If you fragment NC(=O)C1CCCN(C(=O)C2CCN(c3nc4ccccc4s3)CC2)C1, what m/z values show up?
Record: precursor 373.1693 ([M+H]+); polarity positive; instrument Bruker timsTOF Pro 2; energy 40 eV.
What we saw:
84.081 2 C5H10N+
112.076 5 C6H10NO+
129.103 6 C6H13N2O+
163.033 59 C8H7N2S+
189.049 11 C10H9N2S+
216.072 4 C12H12N2S+
217.080 100 C12H13N2S+
227.065 3 C13H11N2S+
245.075 100 C13H13N2OS+
263.086 4
356.144 3 C19H22N3O2S+
373.171 16 C19H25N4O2S+
CCS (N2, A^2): 179.9
